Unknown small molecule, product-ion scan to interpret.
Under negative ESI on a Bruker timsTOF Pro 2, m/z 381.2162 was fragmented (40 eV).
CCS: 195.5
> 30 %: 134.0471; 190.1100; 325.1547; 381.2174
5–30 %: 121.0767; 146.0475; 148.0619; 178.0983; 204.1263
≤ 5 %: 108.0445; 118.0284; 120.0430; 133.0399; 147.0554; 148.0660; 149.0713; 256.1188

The [M-H]- assignment implies a neutral mass of 381.2162 + 1.0073 = 382.2235 Da.
At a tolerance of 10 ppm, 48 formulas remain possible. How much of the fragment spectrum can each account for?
C19H26N8O +1.4 ppm, 100%
C17H31N6O2P -3.0 ppm, 99%
C18H30N4O5 +4.9 ppm, 100%
Both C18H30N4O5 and C19H26N8O rationalize the MS/MS pattern to the same extent, and the correct formula is C19H26N8O (+1.4 ppm, RDBE 11).
Breaking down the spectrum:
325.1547 C15H17N8O-, loss of butene (C4H8)
190.1100 C9H12N5-, loss of C10H13N3O
178.0983 C9H12N3O-, loss of C10H13N5
134.0471 C5H4N5-, loss of C14H21N3O
121.0767 C7H9N2-, loss of C12H16N6O
Fragment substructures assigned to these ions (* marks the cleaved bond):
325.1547 *n1ncc2c(NCC3CC(=O)N(C)C3c3cnn(C)c3)ncnc21
190.1100 *Nc1ncnc2c1cnn2C(C)(C)C
178.0983 *C1CC(=O)N(C)C1c1cnn(C)c1
134.0471 *Nc1ncnc2c1cnn2*
Identified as CN1C(=O)CC(CNc2ncnc3c2cnn3C(C)(C)C)C1c1cnn(C)c1 (molecular formula C19H26N8O).
